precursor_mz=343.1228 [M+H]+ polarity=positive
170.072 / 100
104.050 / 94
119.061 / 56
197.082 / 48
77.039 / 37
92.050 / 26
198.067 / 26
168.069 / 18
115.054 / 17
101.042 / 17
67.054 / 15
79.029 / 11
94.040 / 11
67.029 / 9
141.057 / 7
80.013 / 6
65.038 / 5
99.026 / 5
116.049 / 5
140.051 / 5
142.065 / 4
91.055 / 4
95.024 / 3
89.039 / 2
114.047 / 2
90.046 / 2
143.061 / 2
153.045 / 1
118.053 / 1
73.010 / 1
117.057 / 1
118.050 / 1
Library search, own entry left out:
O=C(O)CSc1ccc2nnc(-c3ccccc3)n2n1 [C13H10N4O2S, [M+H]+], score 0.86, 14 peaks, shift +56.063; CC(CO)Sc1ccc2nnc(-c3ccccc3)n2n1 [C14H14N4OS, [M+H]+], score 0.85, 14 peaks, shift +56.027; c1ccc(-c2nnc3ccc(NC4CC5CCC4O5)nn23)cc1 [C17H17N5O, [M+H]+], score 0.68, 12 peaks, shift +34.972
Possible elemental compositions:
C10H18N10S2 (-0.6 ppm), C17H18N4O2S (+1.4 ppm), C12H18F4N4OS (+5.2 ppm), C12H21F6O2P (-8.2 ppm); 78 CHNOPSFCl formulas within 10 ppm
Molecular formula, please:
C17H18N4O2S
Give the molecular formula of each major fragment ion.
197.082 C11H9N4+, 101.042 C5H9S+, 99.026 C5H7S+, 77.039 C6H5+, 67.054 C5H7+
Best-matching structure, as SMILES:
O=C(O)C(CCCC)Sc1ccc2nnc(-c3ccccc3)n2n1
Which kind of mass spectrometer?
Bruker timsTOF Pro 2
Which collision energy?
60 eV
CCS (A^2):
179.5
